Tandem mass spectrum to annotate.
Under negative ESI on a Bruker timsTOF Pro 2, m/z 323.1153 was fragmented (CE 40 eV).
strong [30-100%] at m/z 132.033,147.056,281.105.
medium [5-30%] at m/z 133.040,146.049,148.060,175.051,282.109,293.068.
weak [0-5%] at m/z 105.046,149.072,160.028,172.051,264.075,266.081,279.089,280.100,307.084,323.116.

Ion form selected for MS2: [M-H]-
neutral_monoisotopic_mass: 324.1222
Identify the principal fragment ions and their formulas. 281.105 C15H13N4O2-, 175.051 C9H7N2O2-, 147.056 C8H7N2O-, 146.049 C8H6N2O-, 132.033 C7H4N2O-
How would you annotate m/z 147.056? C8H7N2O-
What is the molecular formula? C17H16N4O3
Output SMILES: CC(=O)Nc1ccc(NC(=O)c2ccc3c(c2)[nH]c(=O)n3C)cc1
